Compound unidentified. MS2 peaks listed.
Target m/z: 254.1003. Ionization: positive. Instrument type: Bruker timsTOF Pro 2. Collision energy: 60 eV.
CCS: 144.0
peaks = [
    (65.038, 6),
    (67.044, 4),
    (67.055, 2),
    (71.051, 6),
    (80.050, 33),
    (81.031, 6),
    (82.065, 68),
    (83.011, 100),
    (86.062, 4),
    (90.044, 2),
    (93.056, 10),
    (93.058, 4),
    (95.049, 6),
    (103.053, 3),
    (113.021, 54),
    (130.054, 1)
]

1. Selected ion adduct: [M+H-CH3OH]+
2. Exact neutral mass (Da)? 285.1188
3. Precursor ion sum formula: C10H15F3NO3+
4. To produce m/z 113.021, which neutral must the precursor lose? C7H11NO2
5. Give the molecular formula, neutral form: C11H18F3NO4
6. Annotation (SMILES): COCC1CC(OC)CN1C(=O)COCC(F)(F)F
